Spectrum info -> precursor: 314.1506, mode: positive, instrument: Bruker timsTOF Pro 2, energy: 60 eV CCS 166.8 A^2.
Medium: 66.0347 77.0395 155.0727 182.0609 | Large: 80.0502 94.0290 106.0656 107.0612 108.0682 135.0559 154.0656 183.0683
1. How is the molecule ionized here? [M+H]+
2. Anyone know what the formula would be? C17H19N3O3
3. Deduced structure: Cc1ncc(C(=O)Nc2ccc(CC(C)C(=O)O)cc2)c(C)n1
